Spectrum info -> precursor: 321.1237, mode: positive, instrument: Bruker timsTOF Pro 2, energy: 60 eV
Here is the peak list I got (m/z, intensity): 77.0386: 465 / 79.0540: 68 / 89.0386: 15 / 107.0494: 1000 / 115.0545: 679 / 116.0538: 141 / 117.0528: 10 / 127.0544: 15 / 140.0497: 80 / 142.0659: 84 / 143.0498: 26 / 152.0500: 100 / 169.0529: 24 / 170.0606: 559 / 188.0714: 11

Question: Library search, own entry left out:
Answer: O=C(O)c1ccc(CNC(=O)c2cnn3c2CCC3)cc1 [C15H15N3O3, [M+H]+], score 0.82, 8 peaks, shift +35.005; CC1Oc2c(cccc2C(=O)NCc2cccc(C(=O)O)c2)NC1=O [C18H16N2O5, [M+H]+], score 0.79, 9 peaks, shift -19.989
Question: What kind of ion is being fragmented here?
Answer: [M+H]+
Question: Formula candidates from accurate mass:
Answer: C12H21F4O3P (-0.1 ppm), C19H16N2O3 (+1.0 ppm), C12H22ClN4O2P (-1.5 ppm); 59 CHNOPSFCl formulas within 10 ppm
Question: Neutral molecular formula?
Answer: C19H16N2O3
Question: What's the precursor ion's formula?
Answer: C19H17N2O3+
Question: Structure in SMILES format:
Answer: O=C(NCc1ccc(O)cc1)c1cc(Oc2ccccc2)ccn1
